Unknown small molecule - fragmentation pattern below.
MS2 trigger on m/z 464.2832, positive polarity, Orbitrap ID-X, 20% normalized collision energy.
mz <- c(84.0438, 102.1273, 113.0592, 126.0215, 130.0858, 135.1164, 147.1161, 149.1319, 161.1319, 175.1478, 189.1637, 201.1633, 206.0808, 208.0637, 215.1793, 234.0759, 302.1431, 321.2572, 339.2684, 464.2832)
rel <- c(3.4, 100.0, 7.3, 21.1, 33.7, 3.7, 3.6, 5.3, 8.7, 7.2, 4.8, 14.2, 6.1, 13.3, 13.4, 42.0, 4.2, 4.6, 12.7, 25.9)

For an [M+H-2H2O]+ ion, the uncharged species has mass 464.2832 + 35.0139 = 499.2971 Da.
Against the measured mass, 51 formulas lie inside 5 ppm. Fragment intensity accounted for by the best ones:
C24H39F2N5O4 +0.1 ppm, 84%
C26H45NO6S +0.6 ppm, 99%
C21H40F3N5O5 -2.2 ppm, 84%
C19H42FN7O5S +3.7 ppm, 92%
The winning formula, C26H45NO6S, shows a +0.6 ppm deviation and RDBE 5.
Taking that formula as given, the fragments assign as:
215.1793 C16H23+, loss of C10H19NO4S
208.0637 C7H14NO4S+, loss of C19H28
201.1633 C15H21+, loss of C11H21NO4S
126.0215 C2H8NO3S+, loss of C24H34O
102.1273 C6H16N+, loss of C20H26O4S
These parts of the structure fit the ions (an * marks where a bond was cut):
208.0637 *C(C)CCC(=O)NCCS(=O)(=O)O
126.0215 *NCCS(=O)(=O)O
Formula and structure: C26H45NO6S; CC(CCC(=O)NCCS(=O)(=O)O)C1CCC2C3C(O)CC4CC(O)CCC4(C)C3CCC12C
The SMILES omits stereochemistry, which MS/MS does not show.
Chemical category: Steroids and steroid derivatives / Bile acids, alcohols and derivatives
Producer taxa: Homo sapiens
